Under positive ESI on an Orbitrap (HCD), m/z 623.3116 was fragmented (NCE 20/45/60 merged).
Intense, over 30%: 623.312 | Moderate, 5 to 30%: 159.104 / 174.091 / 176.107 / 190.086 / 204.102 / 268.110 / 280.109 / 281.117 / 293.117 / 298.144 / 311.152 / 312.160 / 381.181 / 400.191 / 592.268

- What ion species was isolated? [M+H]+
- What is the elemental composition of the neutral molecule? C38H42N2O6
- Which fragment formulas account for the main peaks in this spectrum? 592.268 C37H38NO6+
- How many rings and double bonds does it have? 19
- What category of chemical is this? Organic oxygen compounds / Organooxygen compounds
- Chemical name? Cycleanine
- Output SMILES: N1(C)CCc2cc(OC)c(OC)c3c2C1Cc1ccc(cc1)Oc1c(OC)c(OC)cc2c1C(Cc1ccc(cc1)O3)N(C)CC2
- Typical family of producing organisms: Menispermaceae
